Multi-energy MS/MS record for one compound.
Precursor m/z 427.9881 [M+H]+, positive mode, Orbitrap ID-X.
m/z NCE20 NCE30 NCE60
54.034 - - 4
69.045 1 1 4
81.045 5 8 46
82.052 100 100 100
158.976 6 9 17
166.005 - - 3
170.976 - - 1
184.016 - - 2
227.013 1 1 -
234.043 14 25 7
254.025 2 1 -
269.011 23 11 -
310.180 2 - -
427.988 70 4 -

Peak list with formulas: 269.011 C11H9Cl2N3O+, 234.043 C11H9ClN3O+, 158.976 C7H5Cl2+, 82.052 C4H6N2+, 81.045 C4H5N2+
What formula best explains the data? C18H13Cl4N3O
How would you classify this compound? Benzenoids > Benzene and substituted derivatives > Halobenzenes
Can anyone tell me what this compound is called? oxiconazole
Structure, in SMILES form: C(Cn1ccnc1)(=NOCc1ccc(Cl)cc1Cl)c1ccc(Cl)cc1Cl
